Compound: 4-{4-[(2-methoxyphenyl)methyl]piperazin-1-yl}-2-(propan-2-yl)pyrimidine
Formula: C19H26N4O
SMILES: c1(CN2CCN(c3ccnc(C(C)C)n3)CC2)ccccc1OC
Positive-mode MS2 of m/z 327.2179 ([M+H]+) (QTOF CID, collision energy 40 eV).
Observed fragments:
91.0545	43	C7H7+
121.0653	77	C8H9O+
122.0840	18	C7H10N2+
123.0918	26	C7H11N2+
138.1031	17	C7H12N3+
150.1032	63	C8H12N3+
151.1112	74
164.1189	96	C9H14N3+
178.1343	22	C10H16N3+
205.1447	44	C11H17N4+
327.2189	100	C19H27N4O+
CCS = 187.8
